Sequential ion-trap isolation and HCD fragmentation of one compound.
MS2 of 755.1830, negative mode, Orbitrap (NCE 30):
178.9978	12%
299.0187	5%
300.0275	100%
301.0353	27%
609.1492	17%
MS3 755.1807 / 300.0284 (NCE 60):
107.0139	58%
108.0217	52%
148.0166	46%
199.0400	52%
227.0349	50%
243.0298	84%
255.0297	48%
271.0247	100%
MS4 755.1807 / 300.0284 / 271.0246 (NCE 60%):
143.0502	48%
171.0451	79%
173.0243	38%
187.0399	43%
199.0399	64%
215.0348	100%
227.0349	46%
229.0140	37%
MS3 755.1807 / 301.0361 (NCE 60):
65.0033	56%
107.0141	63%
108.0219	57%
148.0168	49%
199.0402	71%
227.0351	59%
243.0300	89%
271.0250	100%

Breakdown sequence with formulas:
C36H35O18-, minus C21H27O11 gives C15H8O7-, minus CHO gives C14H7O6-
C36H35O18-, minus C21H26O11 gives C15H9O7-
Which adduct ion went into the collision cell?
[M-H]-
Assigned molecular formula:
C36H36O18
What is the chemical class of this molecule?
Flavonoids
Which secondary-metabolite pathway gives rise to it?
Shikimates and Phenylpropanoids; Flavonoids; Flavonols
Canonical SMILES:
CC1OC(Oc2c(-c3ccc(O)c(O)c3)oc3cc(O)cc(O)c3c2=O)C(OC2OC(COC(=O)C=Cc3ccc(O)cc3)C(O)C(O)C2O)C(O)C1O
Name:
Quercetin 3-O-[2''-O-(6'''-O-p-coumaroyl)-b-D-glucopyranosyl]-a-L-rhamnopyranoside
